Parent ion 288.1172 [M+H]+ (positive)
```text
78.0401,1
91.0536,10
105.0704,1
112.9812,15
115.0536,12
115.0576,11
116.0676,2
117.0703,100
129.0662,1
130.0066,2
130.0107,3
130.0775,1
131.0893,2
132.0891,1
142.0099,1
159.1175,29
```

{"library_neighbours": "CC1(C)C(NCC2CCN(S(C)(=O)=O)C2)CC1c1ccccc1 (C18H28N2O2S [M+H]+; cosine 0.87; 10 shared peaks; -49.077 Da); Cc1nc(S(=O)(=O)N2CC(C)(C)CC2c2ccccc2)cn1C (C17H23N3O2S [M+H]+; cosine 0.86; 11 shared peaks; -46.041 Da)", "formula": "C15H17N3OS", "smiles": "CC1CCCc2ccccc2C1NC(=O)c1cnsn1", "instrument": "Bruker timsTOF Pro 2", "collision_energy": "20/40/60 eV combined", "ccs": "161.7"}
